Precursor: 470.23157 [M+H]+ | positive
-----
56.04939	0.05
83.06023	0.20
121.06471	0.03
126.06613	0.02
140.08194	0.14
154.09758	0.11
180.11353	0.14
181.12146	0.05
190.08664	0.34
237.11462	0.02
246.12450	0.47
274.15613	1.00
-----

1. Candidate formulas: C25H32ClN5O2 (-0.3 ppm), C20H35ClF3N5S (-2.3 ppm), C15H32F5N7O2S (-3.3 ppm); 81 CHNOPSFCl formulas within 5 ppm
2. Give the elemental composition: C25H32ClN5O2
3. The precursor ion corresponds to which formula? C25H33ClN5O2+
4. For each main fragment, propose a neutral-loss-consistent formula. 246.12450 C13H16N3O2+, 180.11353 C9H14N3O+, 154.09758 C7H12N3O+, 140.08194 C6H10N3O+, 121.06471 C8H9O+, 83.06023 C4H7N2+, 56.04939 C3H6N+
5. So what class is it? Diazinanes / Piperazines
6. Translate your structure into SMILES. CCc1nn(CCCN2CCN(c3cccc(Cl)c3)CC2)c(=O)n1CCOc1ccccc1
7. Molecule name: nefazodone
8. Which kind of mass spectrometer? Orbitrap ID-X
9. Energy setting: NCE 45
